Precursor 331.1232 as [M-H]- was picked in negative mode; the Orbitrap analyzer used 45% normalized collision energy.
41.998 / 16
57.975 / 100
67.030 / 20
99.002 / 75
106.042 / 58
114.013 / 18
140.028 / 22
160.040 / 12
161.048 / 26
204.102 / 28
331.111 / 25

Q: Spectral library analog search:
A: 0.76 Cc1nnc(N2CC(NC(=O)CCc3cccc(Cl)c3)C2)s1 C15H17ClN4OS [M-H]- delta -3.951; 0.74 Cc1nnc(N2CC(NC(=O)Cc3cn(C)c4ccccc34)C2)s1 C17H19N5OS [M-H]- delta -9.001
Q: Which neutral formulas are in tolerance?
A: C16H20N4O2S (-0.7 ppm), C8H22ClFN8OS (-1.5 ppm), C11H20F4N4OS (+3.3 ppm), C9H23ClFN6O2P (+3.6 ppm); 32 CHNOPSFCl formulas within 5 ppm
Q: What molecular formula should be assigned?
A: C16H20N4O2S
Q: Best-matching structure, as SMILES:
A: C1C(NC(=O)c2ccc(OC(C)C)cc2)CN1c1nnc(C)s1
